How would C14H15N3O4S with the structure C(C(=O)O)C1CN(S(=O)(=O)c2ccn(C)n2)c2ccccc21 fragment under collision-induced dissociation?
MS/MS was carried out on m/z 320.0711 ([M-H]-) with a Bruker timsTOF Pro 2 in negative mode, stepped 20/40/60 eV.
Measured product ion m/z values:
81.046  11 [C4H5N2-], 116.050  2 [C8H6N-], 130.066  8 [C9H8N-], 145.008  10 [C4H5N2O2S-], 276.082  100 [C13H14N3O2S-], 320.072  55 [C14H14N3O4S-]
